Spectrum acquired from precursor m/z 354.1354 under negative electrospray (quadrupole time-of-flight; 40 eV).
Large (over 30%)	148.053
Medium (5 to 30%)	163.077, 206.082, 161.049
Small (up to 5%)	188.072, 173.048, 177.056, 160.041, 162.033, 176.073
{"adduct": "[M-H]-", "formula": "C20H21NO5", "groups": "carboxylic acid; amide; methoxy; benzene ring", "smiles": "COc1ccc2c(c1)CC(C(=O)NCC(C(=O)O)c1ccccc1)CO2", "name": "3-[(6-methoxy-3,4-dihydro-2H-1-benzopyran-3-yl)formamido]-2-phenylpropanoic acid"}
